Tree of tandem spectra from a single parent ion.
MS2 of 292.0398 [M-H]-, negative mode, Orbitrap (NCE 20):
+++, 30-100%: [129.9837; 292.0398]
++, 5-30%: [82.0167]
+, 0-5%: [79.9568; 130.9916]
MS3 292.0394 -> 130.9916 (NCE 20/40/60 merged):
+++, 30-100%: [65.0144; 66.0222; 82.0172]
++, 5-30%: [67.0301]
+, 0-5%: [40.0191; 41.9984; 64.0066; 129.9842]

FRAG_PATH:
C12H10N3O4S- -(C9H7NO2)-> C3H3N2O2S-
State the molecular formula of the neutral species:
C12H11N3O4S
Tentative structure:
O=C(O)c1ccc2c(c1)CCN2S(=O)(=O)c1cnc[nH]1
Which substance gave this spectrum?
1-(1H-imidazole-4-sulfonyl)-2,3-dihydro-1H-indole-5-carboxylic acid
